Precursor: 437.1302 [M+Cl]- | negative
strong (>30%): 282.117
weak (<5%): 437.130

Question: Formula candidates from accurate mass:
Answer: C11H24F2N8O4S (-0.3 ppm), C20H28ClFO5 (-0.3 ppm), C21H26N2O4S (-1.3 ppm), C14H23FN8O3S (+2.5 ppm), C22H22N6S (-4.6 ppm); 68 CHNOPSFCl formulas within 5 ppm
Question: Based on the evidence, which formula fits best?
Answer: C21H26N2O4S
Question: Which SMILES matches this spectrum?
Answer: Cc1ccc(C)c(S(=O)(=O)NC2CCCC(OC(=O)Nc3ccccc3)C2)c1
Question: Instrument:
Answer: Orbitrap ID-X
Question: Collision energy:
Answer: NCE 15
